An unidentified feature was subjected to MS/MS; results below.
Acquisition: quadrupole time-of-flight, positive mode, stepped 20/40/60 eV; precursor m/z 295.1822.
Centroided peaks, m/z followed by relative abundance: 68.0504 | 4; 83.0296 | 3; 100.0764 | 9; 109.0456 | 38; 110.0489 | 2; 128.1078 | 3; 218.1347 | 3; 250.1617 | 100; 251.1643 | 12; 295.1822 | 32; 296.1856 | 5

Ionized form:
[M+H]+
Monoisotopic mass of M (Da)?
294.1744
Parent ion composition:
C16H24FN2O2+
What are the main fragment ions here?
250.1617 C15H21FNO+; 218.1347 C14H17FN+; 109.0456 C7H6F+; 100.0764 C5H10NO+; 68.0504 C4H6N+
The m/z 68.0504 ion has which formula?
C4H6N+
Can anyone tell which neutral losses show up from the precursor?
CH3NO (formamide (or NH3 + CO)) to 250.1617
Which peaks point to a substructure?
109.0456 = fluorobenzyl
Which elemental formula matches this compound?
C16H23FN2O2
Q: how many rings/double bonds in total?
6
Groups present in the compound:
amide, methoxy, tertiary amine, benzene ring, pyrrolidine, aryl fluoride
Predicted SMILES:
COC1CC(C(N)=O)N(C(C)CCc2cccc(F)c2)C1
